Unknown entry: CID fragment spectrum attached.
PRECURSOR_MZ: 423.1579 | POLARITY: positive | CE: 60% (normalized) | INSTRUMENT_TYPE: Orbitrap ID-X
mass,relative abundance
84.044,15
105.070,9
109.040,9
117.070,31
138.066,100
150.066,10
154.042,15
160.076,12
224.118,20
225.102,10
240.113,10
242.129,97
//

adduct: [M+H]+
formula: C23H23ClN4O2
smiles: C1Cc2ccccc2CN1c1nc(C)cc(OCC(=O)Nc2ccc(C)cc2Cl)n1
